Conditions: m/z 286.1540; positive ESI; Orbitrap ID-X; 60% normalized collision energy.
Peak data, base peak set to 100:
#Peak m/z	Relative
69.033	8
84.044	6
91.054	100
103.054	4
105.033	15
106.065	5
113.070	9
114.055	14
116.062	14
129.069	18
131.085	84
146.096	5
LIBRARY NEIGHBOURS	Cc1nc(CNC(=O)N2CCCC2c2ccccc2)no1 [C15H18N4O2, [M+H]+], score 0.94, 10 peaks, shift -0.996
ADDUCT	[M+H]+
FORMULA	C16H19N3O2
RDBE	9
SMILES	Cc1cc(CNC(=O)N2CCCC2c2ccccc2)no1
